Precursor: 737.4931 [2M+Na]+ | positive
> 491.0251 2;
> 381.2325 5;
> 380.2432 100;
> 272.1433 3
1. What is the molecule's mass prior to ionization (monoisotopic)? 357.2529
2. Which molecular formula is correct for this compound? C20H31N5O
3. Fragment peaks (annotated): 380.2432 C20H31N5NaO+
4. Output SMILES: CNC(=O)c1ccc(C2CCCCN2Cc2cnn(CC(C)C)c2)n1C
5. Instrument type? Bruker timsTOF Pro 2
6. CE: 60 eV
7. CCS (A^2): 272.7
